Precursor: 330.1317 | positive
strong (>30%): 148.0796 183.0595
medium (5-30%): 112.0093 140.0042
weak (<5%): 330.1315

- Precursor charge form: [M+H]+
- Give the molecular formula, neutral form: C14H23N3O2S2
- Which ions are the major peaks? 183.0595 C8H11N2OS+, 148.0796 C6H14NOS+, 140.0042 C5H4N2OS+, 112.0093 C4H4N2S+
- Key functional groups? urea; thiazole
- Identified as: 2,2-dimethyl-N-[5-(2-methylpropyl)-1,3-thiazol-2-yl]-1-oxo-1lambda4-thiomorpholine-4-carboxamide
- SMILES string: CC(C)Cc1cnc(NC(=O)N2CCS(=O)C(C)(C)C2)s1
- Which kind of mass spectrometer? Bruker timsTOF Pro 2
- Energy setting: stepped 20/40/60 eV
- Collision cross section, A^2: 178.9
